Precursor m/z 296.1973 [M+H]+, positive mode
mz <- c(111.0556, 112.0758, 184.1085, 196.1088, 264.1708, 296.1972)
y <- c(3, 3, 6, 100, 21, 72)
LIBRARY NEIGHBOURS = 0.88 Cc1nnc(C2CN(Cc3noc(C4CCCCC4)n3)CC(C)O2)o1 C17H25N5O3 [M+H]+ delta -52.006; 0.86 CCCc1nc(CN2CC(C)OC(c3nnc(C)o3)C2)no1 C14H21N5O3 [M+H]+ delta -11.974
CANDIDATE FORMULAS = C15H25N3O3 (+1.5 ppm), C13H27F2N3S (+2.2 ppm), C13H30NO4P (-4.1 ppm), C9H26N7O2P (+5.0 ppm), C15H28ClF2N (+7.4 ppm); 14 CHNOPSFCl formulas within 10 ppm
FORMULA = C15H25N3O3
FRAGMENTS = 264.1708 C14H22N3O2+; 196.1088 C9H14N3O2+; 184.1085 C8H14N3O2+; 112.0758 C6H10NO+
NEUTRAL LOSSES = CH4O (methanol) to 264.1708
SMILES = COC1(CCN2CC(C)OC(c3nnc(C)o3)C2)CCC1
INSTRUMENT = Bruker timsTOF Pro 2
COLLISION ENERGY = 20 eV
CCS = 174.2
